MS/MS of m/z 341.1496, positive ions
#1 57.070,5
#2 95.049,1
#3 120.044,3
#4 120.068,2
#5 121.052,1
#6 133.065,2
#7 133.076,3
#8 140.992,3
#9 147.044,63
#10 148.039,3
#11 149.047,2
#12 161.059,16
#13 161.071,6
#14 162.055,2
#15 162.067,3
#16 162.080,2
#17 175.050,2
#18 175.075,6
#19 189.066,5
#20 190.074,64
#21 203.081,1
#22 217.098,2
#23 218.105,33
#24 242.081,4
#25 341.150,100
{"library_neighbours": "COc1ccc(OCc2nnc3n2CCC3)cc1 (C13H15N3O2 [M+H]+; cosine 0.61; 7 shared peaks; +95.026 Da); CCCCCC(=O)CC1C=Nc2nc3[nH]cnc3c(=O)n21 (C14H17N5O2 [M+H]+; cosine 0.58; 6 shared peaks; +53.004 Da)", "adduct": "[M+H]+", "formula": "C19H20N2O4", "groups": "phenol; methoxy; benzene ring; pyrazole", "smiles": "CCOc1ccc(-c2n[nH]c(C)c2Oc2cccc(OC)c2)c(O)c1", "instrument": "Orbitrap ID-X", "collision_energy": "NCE 20/45/60 merged"}
